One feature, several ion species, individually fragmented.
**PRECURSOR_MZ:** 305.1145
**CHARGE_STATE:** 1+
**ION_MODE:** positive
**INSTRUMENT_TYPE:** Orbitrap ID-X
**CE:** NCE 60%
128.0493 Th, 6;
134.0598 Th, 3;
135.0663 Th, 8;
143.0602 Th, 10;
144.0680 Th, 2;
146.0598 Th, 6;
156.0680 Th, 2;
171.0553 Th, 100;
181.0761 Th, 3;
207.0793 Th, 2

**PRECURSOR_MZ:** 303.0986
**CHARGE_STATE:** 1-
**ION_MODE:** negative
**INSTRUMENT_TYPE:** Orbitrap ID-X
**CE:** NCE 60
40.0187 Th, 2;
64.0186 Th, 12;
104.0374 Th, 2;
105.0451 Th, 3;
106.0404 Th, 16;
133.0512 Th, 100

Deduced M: 304.1072 from 305.1145 as [M+H]+, 304.1059 from 303.0986 as [M-H]-.
What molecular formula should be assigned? C16H12N6O. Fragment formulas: from the [M+H]+ precursor, 171.0553 C10H7N2O+; 143.0602 C9H7N2+; 135.0663 C6H7N4+; 128.0493 C9H6N+. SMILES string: Cc1nnc2ccc(C(=O)Nc3cccc4ncccc34)nn12.
